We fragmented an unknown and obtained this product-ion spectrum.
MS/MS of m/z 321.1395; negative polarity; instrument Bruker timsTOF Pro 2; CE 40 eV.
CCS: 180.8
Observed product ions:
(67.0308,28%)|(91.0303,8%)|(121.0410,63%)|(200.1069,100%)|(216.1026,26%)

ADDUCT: [M-H]-
NEUTRAL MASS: 322.1463
PRECURSOR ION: C15H21N4O2S-
FRAGMENTS: 91.0303 C5H3N2-; 67.0308 C3H3N2-
FORMULA: C15H22N4O2S
GROUPS: sulfone; pyridine; pyrazole
SMILES: C(C)(C)(C)S(=O)(=O)c1ccc(NCCCn2cccn2)cn1
